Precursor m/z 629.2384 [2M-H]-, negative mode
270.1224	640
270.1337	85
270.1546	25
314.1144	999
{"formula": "C16H17N3O4", "precursor_ion": "C32H33N6O8-", "fragments": "314.1144 C16H16N3O4-", "instrument": "Bruker timsTOF Pro 2", "collision_energy": "20 eV", "ccs": "250.2"}
